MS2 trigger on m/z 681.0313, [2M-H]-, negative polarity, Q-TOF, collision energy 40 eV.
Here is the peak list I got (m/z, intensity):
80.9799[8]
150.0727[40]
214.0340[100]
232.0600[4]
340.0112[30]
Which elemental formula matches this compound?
C14H12FNO4S2
Structural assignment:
Fc1ccc2c(c1)N(S(=O)(=O)c1cc(C(=O)O)cs1)CCC2
